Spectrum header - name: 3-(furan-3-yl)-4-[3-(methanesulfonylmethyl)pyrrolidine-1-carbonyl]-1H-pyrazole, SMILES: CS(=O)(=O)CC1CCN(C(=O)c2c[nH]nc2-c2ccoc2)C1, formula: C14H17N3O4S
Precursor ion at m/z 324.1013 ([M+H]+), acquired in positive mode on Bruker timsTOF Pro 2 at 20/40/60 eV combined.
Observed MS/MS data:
324.102:23 164.075:87 161.035:100 134.024:8 133.040:24 106.029:6 105.045:7 84.082:4 78.035:5
Collision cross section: 168.4
